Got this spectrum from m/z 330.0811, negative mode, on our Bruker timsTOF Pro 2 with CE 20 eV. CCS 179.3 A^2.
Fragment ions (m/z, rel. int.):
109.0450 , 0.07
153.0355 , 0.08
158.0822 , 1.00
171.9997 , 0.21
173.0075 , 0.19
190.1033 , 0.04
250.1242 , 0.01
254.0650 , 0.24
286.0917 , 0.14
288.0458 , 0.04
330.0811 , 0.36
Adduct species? [M-H]-. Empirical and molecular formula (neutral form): C14H18FNO5S. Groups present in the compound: carboxylic acid, methoxy, sulfonamide, benzene ring, pyrrolidine, aryl fluoride. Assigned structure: COCC1(C(=O)O)CCCN1S(=O)(=O)Cc1cccc(F)c1. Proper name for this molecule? 1-[(3-fluorophenyl)methanesulfonyl]-2-(methoxymethyl)pyrrolidine-2-carboxylic acid.
